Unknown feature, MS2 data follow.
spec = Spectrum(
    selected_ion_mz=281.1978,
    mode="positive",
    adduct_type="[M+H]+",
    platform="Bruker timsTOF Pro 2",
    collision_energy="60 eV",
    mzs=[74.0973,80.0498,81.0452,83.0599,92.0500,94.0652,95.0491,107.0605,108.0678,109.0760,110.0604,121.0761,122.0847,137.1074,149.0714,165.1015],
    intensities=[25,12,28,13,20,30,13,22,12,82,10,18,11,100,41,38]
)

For [M+H]+ the neutral molecule weighs 281.1978 - 1.0073 = 280.1905.
Of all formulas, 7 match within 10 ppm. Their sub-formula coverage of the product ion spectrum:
C11H25FN4O3 -1.9 ppm, 8%
C14H24N4O2 +2.1 ppm, 100%
C12H29N2O3P -3.8 ppm, 5%
C9H25ClN8 +5.2 ppm, 14%
Formula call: C14H24N4O2 | +2.1 ppm | RDBE 5
Fragment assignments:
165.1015 C9H13N2O+, loss of C5H12N2O
149.0714 C8H9N2O+, loss of C6H16N2O
137.1074 C8H13N2+, loss of C6H12N2O2
109.0760 C6H9N2+, loss of C8H16N2O2
81.0452 C4H5N2+, loss of C10H20N2O2
Taken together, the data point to C(C)N(CC)C(=O)NCc1c(CC)c(CC)n[nH]c1=O (C14H24N4O2).
